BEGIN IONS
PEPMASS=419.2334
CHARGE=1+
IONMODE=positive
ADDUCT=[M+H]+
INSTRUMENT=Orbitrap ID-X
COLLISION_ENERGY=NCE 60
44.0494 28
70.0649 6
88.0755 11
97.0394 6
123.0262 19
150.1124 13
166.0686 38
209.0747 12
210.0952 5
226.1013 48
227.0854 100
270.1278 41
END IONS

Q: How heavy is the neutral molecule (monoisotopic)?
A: 418.2250
Q: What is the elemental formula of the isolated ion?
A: C18H35N4O5S+
Q: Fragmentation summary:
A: 270.1278 C12H20N3O2S+, 226.1013 C10H16N3OS+, 209.0747 C10H13N2OS+, 166.0686 C9H12NS+, 150.1124 C6H16NO3+, 123.0262 C7H7S+, 88.0755 C4H10NO+, 44.0494 C2H6N+
Q: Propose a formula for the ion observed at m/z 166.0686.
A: C9H12NS+
Q: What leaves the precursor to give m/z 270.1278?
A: C6H15NO3
Q: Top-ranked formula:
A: C18H34N4O5S
Q: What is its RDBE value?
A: 4
Q: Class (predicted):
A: Organoheterocyclic compounds / Biotin and derivatives
Q: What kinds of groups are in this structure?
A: amide; primary amine; urea; thioether
Q: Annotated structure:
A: NCCOCCOCCOCCNC(=O)CCCCC1SCC2NC(=O)NC21
Q: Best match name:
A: Biotin-PEG3-Amine
